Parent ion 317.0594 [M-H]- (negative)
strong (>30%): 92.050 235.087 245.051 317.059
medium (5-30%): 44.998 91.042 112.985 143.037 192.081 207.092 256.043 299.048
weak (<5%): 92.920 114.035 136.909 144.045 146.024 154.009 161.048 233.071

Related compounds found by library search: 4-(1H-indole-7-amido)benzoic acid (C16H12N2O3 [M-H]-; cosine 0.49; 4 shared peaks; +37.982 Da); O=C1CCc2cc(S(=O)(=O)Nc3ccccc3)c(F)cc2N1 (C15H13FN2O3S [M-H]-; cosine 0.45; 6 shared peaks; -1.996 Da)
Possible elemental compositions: C16H15FN2S2 (+1.9 ppm), C15H14N2O4S (-2.4 ppm), C23H10O2 (-4.4 ppm); 39 CHNOPSFCl formulas within 5 ppm
Which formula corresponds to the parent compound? C15H14N2O4S
Proposed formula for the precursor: C15H13N2O4S-
Which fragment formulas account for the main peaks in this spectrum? 299.048 C15H11N2O3S-, 256.043 C14H10NO2S-, 92.050 C6H6N-, 91.042 C6H5N-, 44.998 CHO2-
Which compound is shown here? Belinostat
Enter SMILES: c1ccc(S(=O)(=O)Nc2ccccc2)cc1C=CC(=O)NO
MS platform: Orbitrap ID-X, MSn scans merged into one pseudo-MS2
Energy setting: NCE 20/30/40/60 merged
